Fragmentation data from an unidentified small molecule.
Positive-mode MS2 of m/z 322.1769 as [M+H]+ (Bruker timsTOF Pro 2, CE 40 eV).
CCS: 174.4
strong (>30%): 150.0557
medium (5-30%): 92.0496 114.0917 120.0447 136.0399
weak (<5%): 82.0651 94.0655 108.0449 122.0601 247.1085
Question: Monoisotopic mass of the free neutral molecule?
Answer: 321.1689
Question: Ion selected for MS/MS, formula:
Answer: C16H24N3O4+
Question: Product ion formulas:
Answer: 150.0557 C8H8NO2+; 136.0399 C7H6NO2+; 114.0917 C6H12NO+
Question: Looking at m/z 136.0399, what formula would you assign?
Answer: C7H6NO2+
Question: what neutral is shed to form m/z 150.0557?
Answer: C8H16N2O2
Question: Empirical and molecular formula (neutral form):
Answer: C16H23N3O4
Question: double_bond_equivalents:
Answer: 7
Question: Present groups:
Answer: amide; methoxy; pyridine; pyrrolidine
Question: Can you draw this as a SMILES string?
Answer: CNC(=O)C1(COC)CCCN1C(=O)c1ccc(C)nc1OC
